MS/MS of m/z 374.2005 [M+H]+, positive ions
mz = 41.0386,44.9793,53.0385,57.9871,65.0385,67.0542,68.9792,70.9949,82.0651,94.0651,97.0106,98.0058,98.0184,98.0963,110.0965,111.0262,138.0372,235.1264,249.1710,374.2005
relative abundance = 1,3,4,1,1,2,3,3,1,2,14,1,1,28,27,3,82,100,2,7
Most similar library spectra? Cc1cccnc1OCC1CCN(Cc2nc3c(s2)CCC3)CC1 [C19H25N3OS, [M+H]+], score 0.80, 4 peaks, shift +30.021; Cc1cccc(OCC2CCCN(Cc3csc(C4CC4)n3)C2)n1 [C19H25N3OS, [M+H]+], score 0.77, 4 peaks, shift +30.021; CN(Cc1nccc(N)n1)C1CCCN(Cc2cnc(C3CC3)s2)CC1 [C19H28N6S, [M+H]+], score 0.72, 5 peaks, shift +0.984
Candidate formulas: C15H32FNO6S (-0.6 ppm), C19H27N5OS (-1.1 ppm), C15H30ClF2N3O3 (-3.1 ppm), C11H26ClF2N9O (+4.1 ppm); 27 CHNOPSFCl formulas within 5 ppm
What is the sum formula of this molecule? C19H27N5OS
Product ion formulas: 235.1264 C13H19N2S+, 138.0372 C7H8NS+, 110.0965 C7H12N+, 98.0963 C6H12N+, 53.0385 C4H5+
Deduced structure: COc1nccnc1N(C)CC1CCN(Cc2nc3c(s2)CCC3)CC1
Which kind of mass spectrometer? Orbitrap ID-X, MSn scans merged into one pseudo-MS2
Which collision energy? stepped or merged NCE 15/20/30/40/60
